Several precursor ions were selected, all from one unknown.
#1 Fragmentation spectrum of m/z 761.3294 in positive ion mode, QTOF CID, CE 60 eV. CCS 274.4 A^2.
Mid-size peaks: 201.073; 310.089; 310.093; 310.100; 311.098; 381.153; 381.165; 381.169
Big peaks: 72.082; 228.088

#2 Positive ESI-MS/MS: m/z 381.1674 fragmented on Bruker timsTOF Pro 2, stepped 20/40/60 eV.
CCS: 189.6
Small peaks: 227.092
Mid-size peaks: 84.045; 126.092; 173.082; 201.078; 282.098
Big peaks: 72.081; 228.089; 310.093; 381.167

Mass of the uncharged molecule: 380.1611 from 761.3294 as [2M+H]+; 380.1601 from 381.1674 as [M+H]+.
Which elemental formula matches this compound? C19H20N6O3. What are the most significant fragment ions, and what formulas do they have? from the [2M+H]+ precursor, 310.093 C15H12N5O3+, 228.088 C11H10N5O+, 72.082 C4H10N+. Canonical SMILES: CCCN1CC(C(=O)Nc2ccc(-n3ncc4c(=O)[nH]cnc43)cc2)CC1=O. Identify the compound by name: 5-oxo-N-(4-{4-oxo-1H,4H,5H-pyrazolo[3,4-d]pyrimidin-1-yl}phenyl)-1-propylpyrrolidine-3-carboxamide.
